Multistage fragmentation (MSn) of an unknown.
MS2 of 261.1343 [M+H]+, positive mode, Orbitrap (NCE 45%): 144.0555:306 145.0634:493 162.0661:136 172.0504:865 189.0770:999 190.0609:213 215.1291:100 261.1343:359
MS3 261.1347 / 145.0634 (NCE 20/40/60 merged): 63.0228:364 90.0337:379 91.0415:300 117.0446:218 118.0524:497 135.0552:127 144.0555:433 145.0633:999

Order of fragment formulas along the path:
C13H17N4O2+, minus C5H10NO2 gives C8H7N3+
formula	C13H16N4O2
smiles	CCC(CO)NC(=O)c1ccc2c(N)ncnc2c1
